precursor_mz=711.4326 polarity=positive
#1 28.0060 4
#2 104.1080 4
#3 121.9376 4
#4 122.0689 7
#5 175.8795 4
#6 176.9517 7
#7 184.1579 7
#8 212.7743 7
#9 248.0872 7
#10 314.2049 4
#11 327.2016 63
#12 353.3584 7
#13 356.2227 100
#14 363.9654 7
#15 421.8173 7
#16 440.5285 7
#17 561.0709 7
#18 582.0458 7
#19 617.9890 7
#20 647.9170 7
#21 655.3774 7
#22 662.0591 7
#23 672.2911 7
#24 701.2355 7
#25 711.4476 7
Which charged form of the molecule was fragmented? [2M+H]+. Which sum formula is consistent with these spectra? C18H25N7O. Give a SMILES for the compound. Cc1c(C2CNCC2C(=O)N2CCN(c3cnccn3)CC2)cnn1C. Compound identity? 2-{4-[(3R,4S)-4-(1,5-dimethyl-1H-pyrazol-4-yl)pyrrolidine-3-carbonyl]piperazin-1-yl}pyrazine. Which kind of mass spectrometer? Bruker timsTOF Pro 2. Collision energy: 60 eV. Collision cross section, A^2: 270.4.
